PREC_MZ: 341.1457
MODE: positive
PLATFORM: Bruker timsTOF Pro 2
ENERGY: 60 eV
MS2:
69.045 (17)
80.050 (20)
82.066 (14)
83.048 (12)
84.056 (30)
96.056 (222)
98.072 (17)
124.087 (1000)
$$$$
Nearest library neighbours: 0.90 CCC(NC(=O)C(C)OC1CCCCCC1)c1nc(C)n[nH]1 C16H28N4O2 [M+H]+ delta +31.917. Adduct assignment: [M+H]+. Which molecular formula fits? C13H15F3N8. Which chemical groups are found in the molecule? pyrimidine, trifluoromethyl. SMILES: Cc1cc(NCCCc2ncnn2C)n2nc(C(F)(F)F)nc2n1.
